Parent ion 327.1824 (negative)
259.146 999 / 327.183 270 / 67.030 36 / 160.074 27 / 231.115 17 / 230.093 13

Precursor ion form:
[M-H]-
Chemical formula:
C18H24N4O2
Enter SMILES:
C(=O)(NC(C)CC)c1cccc(CNC(=O)CCn2cccn2)c1
Instrument:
Bruker timsTOF Pro 2
Collision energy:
20 eV
CCS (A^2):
179.8
